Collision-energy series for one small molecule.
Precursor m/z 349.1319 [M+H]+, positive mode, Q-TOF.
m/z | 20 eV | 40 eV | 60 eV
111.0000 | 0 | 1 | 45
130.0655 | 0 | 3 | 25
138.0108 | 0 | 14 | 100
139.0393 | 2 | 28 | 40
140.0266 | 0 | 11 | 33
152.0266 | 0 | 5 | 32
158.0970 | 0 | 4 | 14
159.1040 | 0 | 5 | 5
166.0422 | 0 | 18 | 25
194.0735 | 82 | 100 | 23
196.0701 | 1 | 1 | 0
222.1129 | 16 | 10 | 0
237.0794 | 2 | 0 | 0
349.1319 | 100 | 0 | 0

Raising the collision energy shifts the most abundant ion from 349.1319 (C18H22ClN2O3+) to 138.0108 (C7H5ClN+).
Annotated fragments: 222.1129 C12H16NO3+, 194.0735 C11H13ClN+, 166.0422 C9H9ClN+, 158.0970 C11H12N+, 152.0266 C8H7ClN+, 140.0266 C7H7ClN+, 139.0393 C7H7O3+, 138.0108 C7H5ClN+. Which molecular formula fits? C18H21ClN2O3. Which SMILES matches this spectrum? Cc1cc(CO)oc1C(=O)NC1CCCN(c2ccccc2Cl)C1. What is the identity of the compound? N-[1-(2-chlorophenyl)piperidin-3-yl]-5-(hydroxymethyl)-3-methylfuran-2-carboxamide.
